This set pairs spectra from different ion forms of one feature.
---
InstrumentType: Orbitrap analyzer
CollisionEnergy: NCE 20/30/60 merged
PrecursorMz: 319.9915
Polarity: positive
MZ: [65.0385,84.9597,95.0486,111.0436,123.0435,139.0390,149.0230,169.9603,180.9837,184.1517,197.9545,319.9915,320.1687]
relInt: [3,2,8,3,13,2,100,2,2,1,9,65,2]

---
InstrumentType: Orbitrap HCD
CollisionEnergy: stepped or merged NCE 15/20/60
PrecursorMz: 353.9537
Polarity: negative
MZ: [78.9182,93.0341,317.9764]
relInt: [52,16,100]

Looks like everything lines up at 318.9842 from 319.9915 as [M+H]+, 318.9843 from 353.9537 as [M+Cl]- neutral.
Question: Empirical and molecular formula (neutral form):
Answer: C14H10BrNO3
Question: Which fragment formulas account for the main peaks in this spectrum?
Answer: from the [M+H]+ precursor, 197.9545 C7H5BrNO+, 149.0230 C8H5O3+, 123.0435 C7H7O2+, 95.0486 C6H7O+
Question: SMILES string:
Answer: c1(NC(=O)c2ccc3c(c2)OCO3)cccc(Br)c1
